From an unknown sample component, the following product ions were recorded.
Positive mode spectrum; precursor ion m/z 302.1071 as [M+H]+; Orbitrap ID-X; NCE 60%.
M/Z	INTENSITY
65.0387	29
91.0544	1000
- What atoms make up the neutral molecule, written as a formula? C14H15N5OS
- Predicted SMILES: c1cccc(Cn2cnc(N)c3nc(SCCO)nc2-3)c1
